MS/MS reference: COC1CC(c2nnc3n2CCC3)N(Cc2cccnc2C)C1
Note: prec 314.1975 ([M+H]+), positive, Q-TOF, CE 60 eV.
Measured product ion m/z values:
(77.0391,16) (C6H5+)
(78.0341,2) (C5H4N+)
(79.0548,18)
(106.0655,100) (C7H8N+)
(110.0720,3) (C5H8N3+)
